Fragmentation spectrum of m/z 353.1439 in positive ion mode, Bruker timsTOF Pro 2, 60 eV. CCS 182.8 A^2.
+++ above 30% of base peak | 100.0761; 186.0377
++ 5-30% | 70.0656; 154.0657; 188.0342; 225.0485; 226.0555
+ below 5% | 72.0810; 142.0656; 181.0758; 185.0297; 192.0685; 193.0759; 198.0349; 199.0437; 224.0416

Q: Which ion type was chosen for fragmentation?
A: [M+H]+
Q: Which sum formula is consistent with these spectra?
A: C19H20N4OS
Q: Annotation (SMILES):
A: N#CCCn1cc(-c2csc(CN3CCOCC3)n2)c2ccccc21
Q: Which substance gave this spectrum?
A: 3-(3-{2-[(morpholin-4-yl)methyl]-1,3-thiazol-4-yl}-1H-indol-1-yl)propanenitrile
